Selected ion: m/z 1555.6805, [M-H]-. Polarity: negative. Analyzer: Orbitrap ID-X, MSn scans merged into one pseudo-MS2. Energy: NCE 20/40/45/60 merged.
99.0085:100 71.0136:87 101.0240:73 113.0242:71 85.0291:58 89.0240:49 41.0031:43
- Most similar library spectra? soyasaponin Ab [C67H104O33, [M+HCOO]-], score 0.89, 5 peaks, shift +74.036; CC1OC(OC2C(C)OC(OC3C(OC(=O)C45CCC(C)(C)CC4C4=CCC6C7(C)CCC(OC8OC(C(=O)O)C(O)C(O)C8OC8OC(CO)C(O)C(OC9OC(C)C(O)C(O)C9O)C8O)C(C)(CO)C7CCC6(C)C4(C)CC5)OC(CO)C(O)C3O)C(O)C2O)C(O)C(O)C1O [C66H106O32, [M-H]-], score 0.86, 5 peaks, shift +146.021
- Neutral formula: C71H112O37
- Which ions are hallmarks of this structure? 113.0242 = hexuronic-acid or hexose ring fragment
- Rings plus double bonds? 16
- NP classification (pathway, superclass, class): Terpenoids / Triterpenoids
- SMILES: CC1OC(OC2C(C)OC(OC(=O)C34CCC(C)(C)CC3C3=CCC5C6(C)CCC(OC7OC(C(=O)O)C(O)C(O)C7OC7OC(CO)C(O)C(O)C7O)C(C)(C=O)C6CCC5(C)C3(C)CC4O)C(OC3OC(C)C(OC4OCC(O)C(OC5OC(CO)C(O)C(O)C5O)C4O)C(O)C3O)C2O)C(O)C(O)C1O
- What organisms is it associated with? Gypsophila vaccaria
